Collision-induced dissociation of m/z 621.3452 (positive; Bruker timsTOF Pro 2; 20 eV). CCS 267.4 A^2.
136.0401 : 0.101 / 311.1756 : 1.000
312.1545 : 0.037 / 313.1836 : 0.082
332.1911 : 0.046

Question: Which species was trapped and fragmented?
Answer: [2M+H]+
Question: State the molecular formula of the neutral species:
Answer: C19H22N2O2
Question: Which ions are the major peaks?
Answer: 311.1756 C19H23N2O2+, 136.0401 C7H6NO2+
Question: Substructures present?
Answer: amide, benzene ring, pyridine
Question: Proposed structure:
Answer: C(=O)(c1ccc(O)nc1C)N1CCc2cc(C(C)C)ccc2C1
